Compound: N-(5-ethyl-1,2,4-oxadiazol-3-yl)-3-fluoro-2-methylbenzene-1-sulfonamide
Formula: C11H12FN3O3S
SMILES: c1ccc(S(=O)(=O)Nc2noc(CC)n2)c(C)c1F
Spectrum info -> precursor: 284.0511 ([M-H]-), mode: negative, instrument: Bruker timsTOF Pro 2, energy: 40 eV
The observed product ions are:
strong (>30%): 109.0455 [C7H6F-]
medium (5-30%): 173.0073 [C7H6FO2S-] 89.0390 [C7H5-] 213.0136
CCS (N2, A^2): 159.3
